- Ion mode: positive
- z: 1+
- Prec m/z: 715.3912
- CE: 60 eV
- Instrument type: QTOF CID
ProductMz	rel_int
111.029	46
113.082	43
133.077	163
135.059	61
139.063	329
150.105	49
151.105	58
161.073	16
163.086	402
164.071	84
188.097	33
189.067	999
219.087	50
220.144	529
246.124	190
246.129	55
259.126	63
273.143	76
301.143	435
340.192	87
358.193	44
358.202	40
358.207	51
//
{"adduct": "[2M+H]+", "neutral_mass": "357.1913", "formula": "C17H23N7O2", "precursor_ion": "C34H47N14O4+", "fragments": "246.124 C13H16N3O2+; 220.144 C12H18N3O+; 219.087 C10H11N4O2+; 189.067 C10H9N2O2+; 164.071 C9H10NO2+; 163.086 C9H11N2O+; 139.063 C5H7N4O+; 133.077 C8H9N2+", "smiles": "CCn1cnnc1NC(=O)C1CCC(=O)N(C2CC2)C1c1nccn1C"}
